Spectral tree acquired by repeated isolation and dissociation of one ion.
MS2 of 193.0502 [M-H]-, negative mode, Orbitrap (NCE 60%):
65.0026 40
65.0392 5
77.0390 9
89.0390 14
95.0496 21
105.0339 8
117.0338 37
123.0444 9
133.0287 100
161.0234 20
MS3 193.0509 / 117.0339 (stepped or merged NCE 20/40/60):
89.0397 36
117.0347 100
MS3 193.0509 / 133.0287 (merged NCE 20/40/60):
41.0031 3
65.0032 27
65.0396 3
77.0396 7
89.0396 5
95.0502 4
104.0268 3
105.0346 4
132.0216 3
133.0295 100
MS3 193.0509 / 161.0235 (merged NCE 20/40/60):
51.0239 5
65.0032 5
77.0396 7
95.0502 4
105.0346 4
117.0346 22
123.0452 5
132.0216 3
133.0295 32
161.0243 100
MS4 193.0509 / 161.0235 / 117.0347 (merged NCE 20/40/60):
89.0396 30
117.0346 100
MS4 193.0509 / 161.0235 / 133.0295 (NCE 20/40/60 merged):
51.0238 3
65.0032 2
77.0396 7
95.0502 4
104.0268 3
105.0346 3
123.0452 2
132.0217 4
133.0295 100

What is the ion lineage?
C10H9O4-, minus C2H4O3 gives C8H5O-
C10H9O4-, minus C2H4O2 gives C8H5O2-
C10H9O4-, minus CH4O gives C9H5O3-, minus CO2 gives C8H5O-
C10H9O4-, minus CH4O gives C9H5O3-, minus CO gives C8H5O2-
Neutral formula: C10H10O4
Which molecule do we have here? Methyl 2,5-dihydroxycinnamate
Best-matching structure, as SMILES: COC(=O)C=Cc1cc(O)ccc1O
